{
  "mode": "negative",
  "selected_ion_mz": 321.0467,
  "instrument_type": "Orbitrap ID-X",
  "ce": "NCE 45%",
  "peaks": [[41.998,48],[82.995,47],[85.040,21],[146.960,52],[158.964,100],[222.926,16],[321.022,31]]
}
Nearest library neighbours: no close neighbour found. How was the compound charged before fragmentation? [M-H]-. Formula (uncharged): C15H15ClN2O2S. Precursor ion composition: C15H14ClN2O2S-. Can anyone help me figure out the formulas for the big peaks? 85.040 C3H5N2O-, 82.995 C4H3S-, 41.998 CNO-. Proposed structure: c1cc(CC(=O)NCCNC(=O)c2cccs2)ccc1Cl.
